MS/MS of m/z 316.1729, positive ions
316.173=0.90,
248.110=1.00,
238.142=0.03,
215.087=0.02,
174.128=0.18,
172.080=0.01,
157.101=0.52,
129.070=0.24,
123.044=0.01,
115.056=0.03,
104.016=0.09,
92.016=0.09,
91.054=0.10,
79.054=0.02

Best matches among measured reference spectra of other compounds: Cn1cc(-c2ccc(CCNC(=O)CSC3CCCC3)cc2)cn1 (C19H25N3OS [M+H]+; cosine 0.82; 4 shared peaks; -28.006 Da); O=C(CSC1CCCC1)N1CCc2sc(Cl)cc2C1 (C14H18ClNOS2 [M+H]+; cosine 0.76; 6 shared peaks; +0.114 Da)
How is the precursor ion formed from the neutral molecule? [M+H]+
Formula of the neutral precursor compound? C19H25NOS
The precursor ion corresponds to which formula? C19H26NOS+
What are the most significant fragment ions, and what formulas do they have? 248.110 C14H18NOS+, 157.101 C12H13+, 129.070 C10H9+
In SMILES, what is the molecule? O=C(CSC1CCCC1)N1CC2(CC(c3ccccc3)C2)C1
Molecule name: 2-(cyclopentylsulfanyl)-1-{6-phenyl-2-azaspiro[3.3]heptan-2-yl}ethan-1-one
MS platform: Orbitrap ID-X
CE: 20% (normalized)
